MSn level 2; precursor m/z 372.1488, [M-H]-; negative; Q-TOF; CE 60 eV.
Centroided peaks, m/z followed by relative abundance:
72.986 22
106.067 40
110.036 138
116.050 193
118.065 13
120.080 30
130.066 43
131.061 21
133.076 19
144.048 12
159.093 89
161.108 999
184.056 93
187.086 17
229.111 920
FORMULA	C18H23N5O2S
SMILES	C1CC(c2nnc(NC(=O)N3CCN(C)c4ccccc4C3)s2)CCO1
NAME	1-methyl-N-[5-(oxan-4-yl)-1,3,4-thiadiazol-2-yl]-2,3,4,5-tetrahydro-1H-1,4-benzodiazepine-4-carboxamide
